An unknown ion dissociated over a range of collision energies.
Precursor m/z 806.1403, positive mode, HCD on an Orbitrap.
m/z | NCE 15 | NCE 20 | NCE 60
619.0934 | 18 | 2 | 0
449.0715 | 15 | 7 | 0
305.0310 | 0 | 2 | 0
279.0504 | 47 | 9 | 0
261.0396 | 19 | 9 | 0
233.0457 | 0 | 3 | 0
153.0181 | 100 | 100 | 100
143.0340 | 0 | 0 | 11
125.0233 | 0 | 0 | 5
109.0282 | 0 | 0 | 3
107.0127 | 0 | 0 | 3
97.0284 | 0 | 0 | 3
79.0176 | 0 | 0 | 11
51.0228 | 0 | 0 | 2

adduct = [M+NH4]+
formula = C34H28O22
smiles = O=C(OCC1OC(OC(=O)c2cc(O)c(O)c(O)c2)C(O)C(OC(=O)c2cc(O)c(O)c(O)c2)C1OC(=O)c1cc(O)c(O)c(O)c1)c1cc(O)c(O)c(O)c1
name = 1,3,4,6-Tetragalloylglucose
main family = Euphorbiaceae
